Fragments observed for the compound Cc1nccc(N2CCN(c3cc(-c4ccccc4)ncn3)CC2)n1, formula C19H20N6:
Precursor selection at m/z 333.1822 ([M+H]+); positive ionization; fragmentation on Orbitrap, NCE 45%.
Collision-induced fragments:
strong (>30%): 162.1023 [C9H12N3+] 224.1181 [C14H14N3+]
medium (5-30%): 136.0867 [C7H10N3+] 198.1023 [C12H12N3+] 333.1816 [C19H21N6+]
